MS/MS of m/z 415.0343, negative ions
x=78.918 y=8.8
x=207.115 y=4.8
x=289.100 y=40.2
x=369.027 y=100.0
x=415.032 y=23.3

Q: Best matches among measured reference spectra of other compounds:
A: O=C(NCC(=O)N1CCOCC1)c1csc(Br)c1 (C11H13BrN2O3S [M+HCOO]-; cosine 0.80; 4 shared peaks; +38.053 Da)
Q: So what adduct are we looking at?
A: [M+HCOO]-
Q: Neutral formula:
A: C15H19BrN2O2S
Q: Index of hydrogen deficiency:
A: 7
Q: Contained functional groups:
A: urea; thiophene; aryl bromide
Q: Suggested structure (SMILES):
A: O=C(NCc1ccc(Br)s1)NC1C2CCOC2C12CCC2
Q: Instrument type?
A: Bruker timsTOF Pro 2
Q: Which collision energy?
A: 20 eV
Q: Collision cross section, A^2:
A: 189.5
